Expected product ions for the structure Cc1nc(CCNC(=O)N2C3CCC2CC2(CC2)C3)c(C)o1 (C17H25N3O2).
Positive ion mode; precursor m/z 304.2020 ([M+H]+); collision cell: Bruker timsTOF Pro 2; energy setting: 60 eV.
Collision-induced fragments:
- +++, 30-100%: 77.0395, 79.0551, 91.0550, 93.0706, 95.0865, 124.0764
- ++, 5-30%: 67.0552, 68.0504, 80.0505, 82.0661, 83.0498, 84.0455, 96.0816, 105.0704, 108.0813, 120.0810, 121.0895, 136.1123, 138.1288, 164.1084
CCS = 176.5
